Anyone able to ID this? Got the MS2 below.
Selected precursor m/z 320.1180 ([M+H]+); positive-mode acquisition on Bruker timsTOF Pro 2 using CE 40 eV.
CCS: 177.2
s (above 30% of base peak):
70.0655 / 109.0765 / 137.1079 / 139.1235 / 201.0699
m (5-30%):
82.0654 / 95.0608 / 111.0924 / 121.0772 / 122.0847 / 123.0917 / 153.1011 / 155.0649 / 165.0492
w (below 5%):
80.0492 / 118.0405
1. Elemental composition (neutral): C14H17N5O2S
2. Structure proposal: CCc1nn(C)c(CC)c1S(=O)(=O)Nc1cc(C#N)ccn1
3. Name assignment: N-(4-cyanopyridin-2-yl)-3,5-diethyl-1-methyl-1H-pyrazole-4-sulfonamide
